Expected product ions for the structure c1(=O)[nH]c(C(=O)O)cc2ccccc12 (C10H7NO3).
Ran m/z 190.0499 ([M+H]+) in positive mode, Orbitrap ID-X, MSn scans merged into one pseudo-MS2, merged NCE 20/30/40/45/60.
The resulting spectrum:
strong (>30%): 162.055 [C9H8NO2+] 89.038 190.050 [C10H8NO3+]
medium (5-30%): 116.049 [C8H6N+] 144.044 [C9H6NO+] 63.023 117.033
weak (<5%): 134.060
